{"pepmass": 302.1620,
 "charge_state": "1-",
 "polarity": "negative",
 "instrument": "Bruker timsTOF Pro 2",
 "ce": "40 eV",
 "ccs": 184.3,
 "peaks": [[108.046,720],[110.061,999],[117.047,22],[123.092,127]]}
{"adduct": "[M-H]-", "formula": "C15H21N5O2", "groups": "amide, nitrile", "smiles": "N#CC1(C(=O)Nc2ncn(C3CCCCC3)n2)CCOCC1"}
